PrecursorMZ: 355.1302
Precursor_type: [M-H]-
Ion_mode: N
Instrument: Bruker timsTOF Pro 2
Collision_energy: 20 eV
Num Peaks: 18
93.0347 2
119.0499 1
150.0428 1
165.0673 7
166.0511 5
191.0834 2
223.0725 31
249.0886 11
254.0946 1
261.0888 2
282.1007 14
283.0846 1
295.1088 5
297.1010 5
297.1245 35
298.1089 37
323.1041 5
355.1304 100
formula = C19H20N2O5
smiles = N(C(=O)c1ccc(OCC(N)=O)c(OC)c1)C1COc2ccccc2C1
